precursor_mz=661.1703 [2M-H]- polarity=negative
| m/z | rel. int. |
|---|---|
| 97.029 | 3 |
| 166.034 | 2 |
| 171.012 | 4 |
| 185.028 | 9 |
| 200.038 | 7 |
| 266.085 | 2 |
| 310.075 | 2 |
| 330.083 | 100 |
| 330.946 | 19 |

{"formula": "C14H18FNO5S", "groups": "carboxylic acid, methoxy, sulfonamide, benzene ring, pyrrolidine", "smiles": "COc1ccc(C)cc1S(=O)(=O)N1CCC(C(F)C(=O)O)C1", "instrument": "Bruker timsTOF Pro 2", "collision_energy": "stepped 20/40/60 eV", "ccs": "248.2"}
